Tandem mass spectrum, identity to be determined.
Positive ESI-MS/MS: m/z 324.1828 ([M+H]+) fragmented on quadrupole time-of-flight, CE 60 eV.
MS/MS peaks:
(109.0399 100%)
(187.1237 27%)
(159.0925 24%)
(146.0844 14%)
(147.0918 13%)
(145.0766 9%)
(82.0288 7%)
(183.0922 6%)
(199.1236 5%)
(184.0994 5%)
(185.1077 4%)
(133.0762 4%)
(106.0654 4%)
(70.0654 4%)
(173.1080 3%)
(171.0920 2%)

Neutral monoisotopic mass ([M+H]+): 324.1828 - 1.0073 = 323.1755 Da
Within 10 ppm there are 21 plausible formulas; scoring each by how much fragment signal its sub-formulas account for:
C15H22FN5O2 -0.7 ppm, 97%
C16H26N3O2P -2.3 ppm, 97%
C18H21N5O +2.8 ppm, 100%
The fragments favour C18H21N5O (+2.8 ppm; RDBE 11).
Subformula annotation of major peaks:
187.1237 C12H15N2+, loss of C6H7N3O
159.0925 C10H11N2+, loss of C8H11N3O
147.0918 C9H11N2+, loss of C9H11N3O
146.0844 C9H10N2+, loss of C9H12N3O
145.0766 C9H9N2+, loss of C9H13N3O
109.0399 C5H5N2O+, loss of C13H17N3
82.0288 C4H4NO+, loss of C14H18N4
Matched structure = 5-methyl-2-[1-(5-methyl-1H-pyrazole-4-carbonyl)piperidin-3-yl]-1H-1,3-benzodiazole, C18H21N5O, Cc1ccc2[nH]c(C3CCCN(C(=O)c4cn[nH]c4C)C3)nc2c1
